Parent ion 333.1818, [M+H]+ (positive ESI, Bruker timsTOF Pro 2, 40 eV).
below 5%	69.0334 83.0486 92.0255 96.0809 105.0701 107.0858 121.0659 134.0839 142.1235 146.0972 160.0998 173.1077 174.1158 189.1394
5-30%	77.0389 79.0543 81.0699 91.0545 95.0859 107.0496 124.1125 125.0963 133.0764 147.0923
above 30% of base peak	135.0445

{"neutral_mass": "332.1736", "formula": "C18H24N2O4", "smiles": "COc1cccc(C(=O)NCC(=O)NC2(C)CCOC2C2CC2)c1", "name": "N-(2-cyclopropyl-3-methyloxolan-3-yl)-2-[(3-methoxyphenyl)formamido]acetamide"}
